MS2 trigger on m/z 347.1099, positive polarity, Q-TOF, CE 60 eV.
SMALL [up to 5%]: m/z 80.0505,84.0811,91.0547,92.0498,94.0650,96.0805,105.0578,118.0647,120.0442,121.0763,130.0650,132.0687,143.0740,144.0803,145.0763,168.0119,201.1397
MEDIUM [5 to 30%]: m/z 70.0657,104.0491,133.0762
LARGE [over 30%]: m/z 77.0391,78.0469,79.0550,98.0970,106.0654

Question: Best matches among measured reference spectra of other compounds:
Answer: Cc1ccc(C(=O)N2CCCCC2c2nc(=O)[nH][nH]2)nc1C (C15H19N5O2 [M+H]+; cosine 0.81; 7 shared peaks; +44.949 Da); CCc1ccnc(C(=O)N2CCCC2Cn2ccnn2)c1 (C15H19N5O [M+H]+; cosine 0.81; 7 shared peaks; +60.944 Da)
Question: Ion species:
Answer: [M+H]+
Question: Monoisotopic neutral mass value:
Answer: 346.1021
Question: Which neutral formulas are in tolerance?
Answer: C14H20ClFN4OS (-1.2 ppm), C14H22N2O4S2 (+1.5 ppm), C15H15FN6OS (+4.1 ppm), C14H16F6O3 (+6.5 ppm); 94 CHNOPSFCl formulas within 10 ppm
Question: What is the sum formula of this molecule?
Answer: C14H22N2O4S2
Question: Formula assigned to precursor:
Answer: C14H23N2O4S2+
Question: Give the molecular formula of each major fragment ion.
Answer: 168.0119 C7H6NO2S+; 106.0654 C7H8N+; 104.0491 C7H6N+; 98.0970 C6H12N+; 79.0550 C6H7+; 78.0469 C6H6+; 77.0391 C6H5+; 70.0657 C4H8N+
Question: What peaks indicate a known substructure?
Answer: 77.0391 = phenyl
Question: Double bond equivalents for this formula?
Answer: 5
Question: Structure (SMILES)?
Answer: CS(=O)(=O)Cc1cccc(NS(=O)(=O)N2CCCCCC2)c1
